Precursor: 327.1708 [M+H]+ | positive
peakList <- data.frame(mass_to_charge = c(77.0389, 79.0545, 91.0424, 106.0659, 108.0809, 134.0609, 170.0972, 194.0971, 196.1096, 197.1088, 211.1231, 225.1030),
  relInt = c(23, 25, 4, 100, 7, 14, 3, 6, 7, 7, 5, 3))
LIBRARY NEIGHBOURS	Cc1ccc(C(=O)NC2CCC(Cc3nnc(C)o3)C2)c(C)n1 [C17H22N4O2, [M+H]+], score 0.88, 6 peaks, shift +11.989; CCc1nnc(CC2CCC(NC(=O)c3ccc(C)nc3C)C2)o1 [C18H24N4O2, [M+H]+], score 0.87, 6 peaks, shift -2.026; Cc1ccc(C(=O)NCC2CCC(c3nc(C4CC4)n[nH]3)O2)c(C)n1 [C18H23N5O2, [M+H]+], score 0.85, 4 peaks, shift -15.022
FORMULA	C19H22N2O3
GROUPS	ester, amide, methoxy, benzene ring, pyridine
SMILES	COC(=O)CCN(C(=O)c1ccc(C)nc1C)c1ccccc1C
INSTRUMENT	Bruker timsTOF Pro 2
COLLISION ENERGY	60 eV
CCS	175.4
